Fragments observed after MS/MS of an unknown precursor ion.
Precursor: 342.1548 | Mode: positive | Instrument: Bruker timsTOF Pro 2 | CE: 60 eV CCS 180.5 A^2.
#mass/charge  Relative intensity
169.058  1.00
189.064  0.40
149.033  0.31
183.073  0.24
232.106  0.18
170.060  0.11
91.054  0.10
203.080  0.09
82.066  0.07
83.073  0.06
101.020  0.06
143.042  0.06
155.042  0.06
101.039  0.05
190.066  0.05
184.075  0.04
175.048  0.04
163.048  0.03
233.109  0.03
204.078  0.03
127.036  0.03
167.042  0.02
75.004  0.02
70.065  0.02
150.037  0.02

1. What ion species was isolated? [M+H]+
2. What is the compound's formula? C15H18F3N5O
3. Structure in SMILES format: n1nc(CN2CCCC(c3cc(C(F)(F)F)[nH]n3)C2)oc1C1CC1
